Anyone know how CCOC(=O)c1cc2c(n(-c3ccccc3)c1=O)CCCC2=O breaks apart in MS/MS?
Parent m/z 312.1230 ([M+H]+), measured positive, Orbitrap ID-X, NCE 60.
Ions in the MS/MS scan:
(91.0539, 5)
(105.0331, 4)
(132.0440, 4) [C8H6NO+]
(154.0647, 6) [C11H8N+]
(165.0696, 6)
(167.0727, 11) [C12H9N+]
(168.0806, 4) [C12H10N+]
(180.0806, 4) [C13H10N+]
(182.0598, 20) [C12H8NO+]
(182.0962, 10) [C13H12N+]
(192.0804, 8) [C14H10N+]
(196.0754, 12) [C13H10NO+]
(210.0548, 14) [C13H8NO2+]
(210.0912, 20) [C14H12NO+]
(220.0757, 20) [C15H10NO+]
(236.0706, 10) [C15H10NO2+]
(238.0862, 49) [C15H12NO2+]
(248.0705, 17) [C16H10NO2+]
(266.0811, 51) [C16H12NO3+]
(284.0917, 100) [C16H14NO4+]
